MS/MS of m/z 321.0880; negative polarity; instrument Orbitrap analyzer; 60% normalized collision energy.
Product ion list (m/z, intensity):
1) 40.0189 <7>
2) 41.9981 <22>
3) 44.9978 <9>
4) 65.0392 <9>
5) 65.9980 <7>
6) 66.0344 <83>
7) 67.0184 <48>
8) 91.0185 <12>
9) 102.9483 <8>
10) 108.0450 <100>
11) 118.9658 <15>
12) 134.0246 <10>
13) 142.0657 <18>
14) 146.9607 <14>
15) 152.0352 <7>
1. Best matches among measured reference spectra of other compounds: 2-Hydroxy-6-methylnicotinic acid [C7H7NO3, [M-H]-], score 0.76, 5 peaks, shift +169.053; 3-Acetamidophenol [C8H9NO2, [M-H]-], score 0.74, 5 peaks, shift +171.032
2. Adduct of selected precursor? [M-H]-
3. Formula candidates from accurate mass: C18H14N2O4 (-0.2 ppm), C11H20ClN4O3P (-2.7 ppm), C10H19Cl2F3N4 (+4.3 ppm), C14H21F2O2PS (-4.7 ppm); 33 CHNOPSFCl formulas within 5 ppm
4. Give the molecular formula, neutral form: C18H14N2O4
5. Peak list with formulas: 142.0657 C10H8N-, 134.0246 C7H4NO2-, 108.0450 C6H6NO-, 91.0185 C6H3O-, 41.9981 CNO-
6. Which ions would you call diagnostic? 41.9981 = cyanate
7. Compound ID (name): FzM1.8
8. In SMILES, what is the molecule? O=C(Nc1cc(O)cc(C(=O)O)c1)Nc1ccc2ccccc2c1
